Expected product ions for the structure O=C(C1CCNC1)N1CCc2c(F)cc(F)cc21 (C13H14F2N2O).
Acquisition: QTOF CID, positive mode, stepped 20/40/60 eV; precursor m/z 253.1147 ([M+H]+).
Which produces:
# W, up to 5%
139.090
# M, 5 to 30%
182.043 [C9H6F2NO+] / 127.124 / 127.034 [C7H5F2+] / 119.062
# S, over 30%
253.112 / 224.088 [C12H12F2NO+] / 164.032 [C9H4F2N+] / 98.062 [C5H8NO+] / 80.048 [C5H6N+]
